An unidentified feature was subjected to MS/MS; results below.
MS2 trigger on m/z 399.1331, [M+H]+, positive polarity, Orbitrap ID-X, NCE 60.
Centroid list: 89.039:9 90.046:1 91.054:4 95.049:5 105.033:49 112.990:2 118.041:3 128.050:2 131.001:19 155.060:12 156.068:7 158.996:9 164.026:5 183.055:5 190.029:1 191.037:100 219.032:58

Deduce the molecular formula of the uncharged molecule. C19H19ClN6O2
Any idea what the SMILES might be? Cn1ncc2c1CCN(C(=O)c1ccc(Cn3cc(Cl)cn3)cc1)C2C(N)=O
